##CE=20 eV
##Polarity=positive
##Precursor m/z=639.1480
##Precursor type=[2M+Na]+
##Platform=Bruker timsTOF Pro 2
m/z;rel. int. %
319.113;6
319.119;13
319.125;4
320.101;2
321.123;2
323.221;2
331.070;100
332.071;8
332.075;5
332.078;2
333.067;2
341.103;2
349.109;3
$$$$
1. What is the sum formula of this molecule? C12H15F3N2O2S
